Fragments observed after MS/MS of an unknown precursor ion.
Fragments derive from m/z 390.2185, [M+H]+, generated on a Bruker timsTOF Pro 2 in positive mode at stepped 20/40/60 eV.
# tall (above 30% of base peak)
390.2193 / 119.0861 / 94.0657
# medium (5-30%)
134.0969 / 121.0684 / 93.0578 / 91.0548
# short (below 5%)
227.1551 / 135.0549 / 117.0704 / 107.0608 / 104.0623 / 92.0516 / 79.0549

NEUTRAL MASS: 389.2103
PRECURSOR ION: C24H28N3O2+
FRAGMENTS: 134.0969 C9H12N+, 119.0861 C9H11+, 94.0657 C6H8N+
DIAGNOSTIC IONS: 91.0548 = benzyl/tropylium
FORMULA: C24H27N3O2
RDBE: 13
GROUPS: methoxy; urea; benzene ring; pyridine
SMILES: CCc1ccc(CN(Cc2cccnc2)C(=O)NCc2cccc(OC)c2)cc1
